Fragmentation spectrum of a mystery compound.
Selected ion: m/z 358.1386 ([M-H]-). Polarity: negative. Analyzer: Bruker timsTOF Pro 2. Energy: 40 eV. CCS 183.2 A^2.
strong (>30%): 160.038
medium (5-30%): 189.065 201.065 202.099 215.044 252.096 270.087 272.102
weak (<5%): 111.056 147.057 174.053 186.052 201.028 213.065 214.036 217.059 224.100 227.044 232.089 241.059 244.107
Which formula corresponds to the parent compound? C16H20F3N3O3. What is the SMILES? C1CN(C(C)CC(=O)O)CCN1C(=O)c1ccc(C(F)(F)F)nc1C. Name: 3-{4-[2-methyl-6-(trifluoromethyl)pyridine-3-carbonyl]piperazin-1-yl}butanoic acid.
